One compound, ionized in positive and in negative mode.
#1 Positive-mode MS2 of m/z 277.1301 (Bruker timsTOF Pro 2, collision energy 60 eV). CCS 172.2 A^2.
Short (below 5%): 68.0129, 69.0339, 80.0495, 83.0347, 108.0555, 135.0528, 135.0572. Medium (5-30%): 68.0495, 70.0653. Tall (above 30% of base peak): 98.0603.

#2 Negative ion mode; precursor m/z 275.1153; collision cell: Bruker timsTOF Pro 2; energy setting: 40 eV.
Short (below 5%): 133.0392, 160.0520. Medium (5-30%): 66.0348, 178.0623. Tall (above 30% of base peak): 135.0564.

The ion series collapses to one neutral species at 276.1228 from 277.1301 as [M+H]+, 276.1226 from 275.1153 as [M-H]-.
1. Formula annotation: C13H16N4O3
2. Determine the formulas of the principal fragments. from the [M-H]- precursor, 178.0623 C8H8N3O2-, 135.0564 C7H7N2O-, 133.0392 C7H5N2O-, 66.0348 C4H4N-
3. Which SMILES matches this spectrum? CN1CC(NC(=O)c2cc(=O)[nH]c(C3CC3)n2)CC1=O
